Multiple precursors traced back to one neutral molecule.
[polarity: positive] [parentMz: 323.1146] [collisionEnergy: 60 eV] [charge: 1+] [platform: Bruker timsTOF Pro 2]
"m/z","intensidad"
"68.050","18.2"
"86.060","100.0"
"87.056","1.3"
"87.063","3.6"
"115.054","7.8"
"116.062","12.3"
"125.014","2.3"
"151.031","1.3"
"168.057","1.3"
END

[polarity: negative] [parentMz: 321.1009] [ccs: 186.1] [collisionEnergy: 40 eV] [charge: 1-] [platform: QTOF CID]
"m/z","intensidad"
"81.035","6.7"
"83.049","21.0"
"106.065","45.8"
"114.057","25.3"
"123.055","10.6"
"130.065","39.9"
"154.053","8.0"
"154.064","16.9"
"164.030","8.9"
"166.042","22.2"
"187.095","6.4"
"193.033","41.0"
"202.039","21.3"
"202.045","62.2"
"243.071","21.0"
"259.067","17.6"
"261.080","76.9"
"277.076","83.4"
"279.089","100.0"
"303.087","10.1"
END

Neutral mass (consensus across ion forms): 322.1073 from 323.1146 as [M+H]+; 322.1082 from 321.1009 as [M-H]-
Which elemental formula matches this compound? C16H19ClN2O3
Assign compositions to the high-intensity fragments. from the [M+H]+ precursor, 116.062 C9H8+, 115.054 C9H7+, 86.060 C4H8NO+, 68.050 C4H6N+
Top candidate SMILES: CC(=O)N1CC(O)CC1C(=O)NC1(c2cccc(Cl)c2)CC1
